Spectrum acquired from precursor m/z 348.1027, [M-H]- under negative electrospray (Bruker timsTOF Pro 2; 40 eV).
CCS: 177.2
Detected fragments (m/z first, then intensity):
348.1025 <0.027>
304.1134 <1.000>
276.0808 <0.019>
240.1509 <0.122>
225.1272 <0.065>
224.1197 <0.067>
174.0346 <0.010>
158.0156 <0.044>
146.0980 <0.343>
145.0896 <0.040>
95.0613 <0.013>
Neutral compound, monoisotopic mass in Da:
349.1096
Composition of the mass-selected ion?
C16H18N3O4S-
List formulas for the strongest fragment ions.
304.1134 C15H18N3O2S-; 158.0156 C5H6N2O2S-; 146.0980 C10H12N-
State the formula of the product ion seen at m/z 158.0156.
C5H6N2O2S-
Neutral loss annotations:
CO2 (carbon dioxide) to 304.1134
Suggest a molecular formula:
C16H19N3O4S
DBE:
9
Detected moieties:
carboxylic acid; aniline nitrogen; sulfonamide; benzene ring; pyrazole
2D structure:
Cc1cnn(C)c1S(=O)(=O)Nc1cc2c(cc1C(=O)O)CCCC2
